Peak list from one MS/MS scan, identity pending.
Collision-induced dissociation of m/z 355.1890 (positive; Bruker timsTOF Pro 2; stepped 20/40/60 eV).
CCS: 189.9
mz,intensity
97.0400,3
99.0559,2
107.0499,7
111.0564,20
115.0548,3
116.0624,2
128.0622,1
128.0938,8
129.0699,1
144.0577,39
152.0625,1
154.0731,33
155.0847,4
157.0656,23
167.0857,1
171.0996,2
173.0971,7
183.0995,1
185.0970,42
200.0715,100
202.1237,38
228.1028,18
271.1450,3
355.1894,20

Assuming [M+H]+, what neutral mass results? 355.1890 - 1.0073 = 354.1817 Da.
51 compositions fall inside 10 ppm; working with C18H22N6O2 (+3.7 ppm; RDBE 11).
Product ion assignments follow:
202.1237 C13H16NO+, loss of C5H7N5O
200.0715 C12H10NO2+, loss of C6H13N5
185.0970 C13H13O+, loss of C5H10N6O
157.0656 C11H9O+, loss of C7H14N6O
154.0731 C5H8N5O+, loss of C13H15NO
Fragment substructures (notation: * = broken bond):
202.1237 *N1CCC2(C=Cc3ccccc3O2)CC1
185.0970 *CCC1(CC*)C=Cc2ccccc2O1
154.0731 *C(=O)NCCc1nnnn1C
Everything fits Cn1nnnc1CCNC(=O)N1CCC2(C=Cc3ccccc3O2)CC1, a C18H22N6O2 molecule.
